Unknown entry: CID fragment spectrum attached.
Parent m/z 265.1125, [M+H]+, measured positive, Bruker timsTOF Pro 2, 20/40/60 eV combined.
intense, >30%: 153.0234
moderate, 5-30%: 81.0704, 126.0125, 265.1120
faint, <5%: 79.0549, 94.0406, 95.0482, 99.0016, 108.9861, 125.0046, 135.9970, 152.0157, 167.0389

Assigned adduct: [M+H]+. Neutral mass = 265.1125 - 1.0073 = 264.1052 Da.
Accurate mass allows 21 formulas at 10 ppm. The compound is C12H16N4OS (+2.8 ppm, 7 rings plus double bonds).
Peak-by-peak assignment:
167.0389 C6H7N4S+, loss of C6H10O
153.0234 C5H5N4S+, loss of C7H12O
81.0704 C6H9+, loss of C6H8N4OS
Fragment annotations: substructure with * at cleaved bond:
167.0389 *CSc1nc2ncncc2[nH]1
153.0234 *Sc1nc2ncncc2[nH]1
81.0704 *CC1(C*)CCC1
Annotation: COCC1(CSc2nc3ncncc3[nH]2)CCC1, C12H16N4OS
